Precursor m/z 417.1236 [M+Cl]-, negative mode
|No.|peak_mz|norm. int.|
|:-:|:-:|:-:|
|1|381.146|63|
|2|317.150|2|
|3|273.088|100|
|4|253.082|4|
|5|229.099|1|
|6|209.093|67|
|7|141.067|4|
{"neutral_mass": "382.1540", "candidate_formulas": "C18H23FN2O6 (+0.5 ppm), C12H27N6O4PS (-2.6 ppm), C19H24F2N2O2S (+4.0 ppm); 52 CHNOPSFCl formulas within 5 ppm", "formula": "C18H23FN2O6", "fragments": "381.146 C18H22FN2O6-, 273.088 C14H13N2O4-, 209.093 C10H13N2O3-", "smiles": "CC(C)C(NC(=O)OCc1ccccc1)C(=O)NC(CC(=O)O)C(=O)CF", "instrument": "Orbitrap ID-X", "collision_energy": "15% (normalized)"}
